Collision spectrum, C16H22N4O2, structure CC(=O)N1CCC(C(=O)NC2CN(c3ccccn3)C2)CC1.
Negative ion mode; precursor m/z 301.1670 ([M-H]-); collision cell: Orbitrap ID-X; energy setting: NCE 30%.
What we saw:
259.1566:999[C14H19N4O-] 301.1676:249[C16H21N4O2-] 58.0293:109[C2H4NO-] 127.0874:85[C6H11N2O-] 195.1136:77[C10H15N2O2-] 242.1300:76[C14H16N3O-] 93.0453:71[C5H5N2-] 153.1030:70[C8H13N2O-] 126.0921:70[C7H12NO-] 41.9981:60[CNO-]
